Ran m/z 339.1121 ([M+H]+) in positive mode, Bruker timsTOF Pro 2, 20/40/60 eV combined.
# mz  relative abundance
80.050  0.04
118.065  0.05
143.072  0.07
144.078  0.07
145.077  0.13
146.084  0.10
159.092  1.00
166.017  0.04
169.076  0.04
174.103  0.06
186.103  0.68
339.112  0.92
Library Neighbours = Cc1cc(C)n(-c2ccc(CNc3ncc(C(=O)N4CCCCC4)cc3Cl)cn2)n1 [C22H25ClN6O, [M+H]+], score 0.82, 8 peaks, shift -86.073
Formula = C17H15ClN6
Groups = nitrile; pyridine; pyrazole; aryl chloride
Smiles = Cc1cc(C)n(-c2ccc(CNc3ncc(C#N)cc3Cl)cn2)n1
Name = 5-chloro-6-({[6-(3,5-dimethyl-1H-pyrazol-1-yl)pyridin-3-yl]methyl}amino)pyridine-3-carbonitrile
